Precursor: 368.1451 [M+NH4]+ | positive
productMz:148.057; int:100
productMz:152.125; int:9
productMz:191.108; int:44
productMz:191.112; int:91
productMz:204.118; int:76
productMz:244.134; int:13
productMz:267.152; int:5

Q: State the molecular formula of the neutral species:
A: C17H19FN2O3S
Q: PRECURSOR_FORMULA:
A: C17H23FN3O3S+
Q: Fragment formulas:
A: 148.057 C9H7FN+
Q: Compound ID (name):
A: 7'-fluoro-1'-[(5-methyl-1,2-oxazol-3-yl)methanesulfonyl]-1',2'-dihydrospiro[cyclopentane-1,3'-indole]
Q: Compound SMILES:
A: Cc1cc(CS(=O)(=O)N2CC3(CCCC3)c3cccc(F)c32)no1
Q: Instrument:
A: Bruker timsTOF Pro 2
Q: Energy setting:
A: stepped 20/40/60 eV
